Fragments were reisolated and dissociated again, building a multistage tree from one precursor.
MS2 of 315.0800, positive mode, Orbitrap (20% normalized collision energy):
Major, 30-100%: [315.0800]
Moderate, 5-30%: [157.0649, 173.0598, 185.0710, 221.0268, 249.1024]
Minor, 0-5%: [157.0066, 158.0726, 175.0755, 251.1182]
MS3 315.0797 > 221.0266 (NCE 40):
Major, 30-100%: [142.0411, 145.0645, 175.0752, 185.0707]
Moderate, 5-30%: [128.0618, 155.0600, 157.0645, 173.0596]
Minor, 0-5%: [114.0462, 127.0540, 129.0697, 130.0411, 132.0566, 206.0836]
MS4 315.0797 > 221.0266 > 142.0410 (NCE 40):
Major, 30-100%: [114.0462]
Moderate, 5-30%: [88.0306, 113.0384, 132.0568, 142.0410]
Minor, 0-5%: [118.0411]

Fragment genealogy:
C16H15N2O3S+ -(C5H6N2)-> C11H9O3S+ -(CH3O2S)-> C10H6O+
1. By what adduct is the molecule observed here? [M+H]+
2. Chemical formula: C16H14N2O3S
3. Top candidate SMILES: COc1ccc2cc(S(=O)(=O)Nc3ccccn3)ccc2c1
